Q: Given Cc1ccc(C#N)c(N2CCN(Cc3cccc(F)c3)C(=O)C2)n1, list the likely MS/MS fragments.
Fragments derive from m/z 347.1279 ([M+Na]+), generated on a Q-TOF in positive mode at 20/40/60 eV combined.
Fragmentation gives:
(79.0424 2)
(91.0548 6)
(105.0453 2)
(106.0525 4) [C6H6N2+]
(134.0597 18) [C8H8NO+]
(135.0670 24)
(150.0782 4) [C8H10N2O+]
(162.0781 27) [C9H10N2O+]
(163.0856 19) [C9H11N2O+]
(176.0939 5) [C10H12N2O+]
(191.1048 6) [C10H13N3O+]
(347.1296 100) [C18H17FN4NaO+]
